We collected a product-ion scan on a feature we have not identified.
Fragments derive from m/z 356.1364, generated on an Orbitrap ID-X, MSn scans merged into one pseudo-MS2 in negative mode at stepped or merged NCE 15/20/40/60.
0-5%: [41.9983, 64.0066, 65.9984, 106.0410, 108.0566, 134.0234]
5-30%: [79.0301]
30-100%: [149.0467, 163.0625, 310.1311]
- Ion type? [M+HCOO]-
- neutral_monoisotopic_mass: 311.1382
- Write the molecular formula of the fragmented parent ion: C17H18N5O4-
- Name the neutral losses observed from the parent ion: CH2O2 (formic acid from the adduct) to 310.1311
- Characteristic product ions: 41.9983 = cyanate
- Write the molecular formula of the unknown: C16H17N5O2
- Calc. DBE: 11
- What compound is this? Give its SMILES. Cc1ccc(NC(=O)Cn2cnc3c(cnn3C)c2=O)cc1C
- Any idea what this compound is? N-(3,4-dimethylphenyl)-2-{1-methyl-4-oxo-1H,4H,5H-pyrazolo[3,4-d]pyrimidin-5-yl}acetamide
